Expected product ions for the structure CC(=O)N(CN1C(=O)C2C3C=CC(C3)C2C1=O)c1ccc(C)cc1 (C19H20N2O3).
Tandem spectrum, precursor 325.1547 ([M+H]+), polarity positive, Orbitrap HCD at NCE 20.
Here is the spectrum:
mz: [120.081, 259.108, 164.071, 162.091, 325.155, 206.081, 217.097, 176.071]
int: [100, 47, 39, 34, 22, 16, 10, 4]
